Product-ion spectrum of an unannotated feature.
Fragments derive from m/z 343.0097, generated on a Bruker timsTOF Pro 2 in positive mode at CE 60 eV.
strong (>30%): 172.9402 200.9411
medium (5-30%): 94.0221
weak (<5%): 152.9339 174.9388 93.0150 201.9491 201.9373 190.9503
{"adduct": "[M+H]+", "formula": "C13H12BrFN2O3", "smiles": "c1cc(C(=O)NCCN2C(=O)CCC2=O)cc(F)c1Br"}
